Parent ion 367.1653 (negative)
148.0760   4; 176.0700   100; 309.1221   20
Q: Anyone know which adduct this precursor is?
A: [M-H]-
Q: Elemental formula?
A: C21H24N2O4
Q: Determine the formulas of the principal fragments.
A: 309.1221 C18H17N2O3-; 176.0700 C10H10NO2-; 148.0760 C9H10NO-
Q: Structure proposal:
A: O=C(NCc1ccccc1)C1OC(C)(C)OC1C(=O)NCc1ccccc1
Q: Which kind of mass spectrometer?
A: Orbitrap ID-X
Q: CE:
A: NCE 20%
